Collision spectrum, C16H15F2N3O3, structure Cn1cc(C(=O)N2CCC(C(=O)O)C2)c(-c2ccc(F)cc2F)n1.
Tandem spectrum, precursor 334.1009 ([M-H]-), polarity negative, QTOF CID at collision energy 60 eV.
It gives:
strong (>30%): 135.0349
medium (5-30%): 134.0397 166.0317 201.0322 215.0489 216.0583 [C11H7FN3O-]
weak (<5%): 115.0265 [C4H5NO3-] 159.0337
